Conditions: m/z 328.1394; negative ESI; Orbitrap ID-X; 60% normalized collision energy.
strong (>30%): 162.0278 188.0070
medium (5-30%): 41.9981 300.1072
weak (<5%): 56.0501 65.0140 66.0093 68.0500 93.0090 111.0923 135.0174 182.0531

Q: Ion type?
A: [M-H]-
Q: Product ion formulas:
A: 188.0070 C6HF3N3O-, 162.0278 C5H3F3N3-, 41.9981 CNO-
Q: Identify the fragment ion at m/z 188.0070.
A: C6HF3N3O-
Q: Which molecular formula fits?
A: C14H18F3N5O
Q: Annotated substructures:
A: tertiary amine; urea; piperazine; pyrimidine; trifluoromethyl
Q: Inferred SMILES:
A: O=C(Nc1cc(C(F)(F)F)ncn1)N1CCN(C2CCC2)CC1
